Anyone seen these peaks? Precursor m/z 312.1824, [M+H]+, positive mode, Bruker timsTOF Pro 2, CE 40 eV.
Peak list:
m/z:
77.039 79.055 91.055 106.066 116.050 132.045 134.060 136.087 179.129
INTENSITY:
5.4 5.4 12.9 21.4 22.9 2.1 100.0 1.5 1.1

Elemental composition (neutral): C17H21N5O. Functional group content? amide; aniline nitrogen; benzene ring; piperazine. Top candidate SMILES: CNc1ccccc1C(=O)N1CCN(c2nccnc2C)CC1.
